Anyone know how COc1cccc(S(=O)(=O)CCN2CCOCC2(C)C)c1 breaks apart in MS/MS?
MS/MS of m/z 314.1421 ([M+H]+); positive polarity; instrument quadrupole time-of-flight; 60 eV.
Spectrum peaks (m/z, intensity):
- Abundant (above 30% of base peak): 77.039 [C6H5+]; 92.026 [C6H4O+]; 107.050 [C7H7O+]
- Less abundant (5-30%): 78.047 [C6H6+]; 79.055 [C6H7+]; 123.068; 127.021 [C6H7OS+]; 128.108 [C7H14NO+]; 155.017 [C7H7O2S+]
- Low abundance (below 5%): 70.067 [C4H8N+]; 82.065 [C5H8N+]; 91.055 [C7H7+]; 93.058 [C6H7N+]; 94.065 [C6H8N+]; 97.011 [C5H5S+]; 103.055; 105.071; 123.045
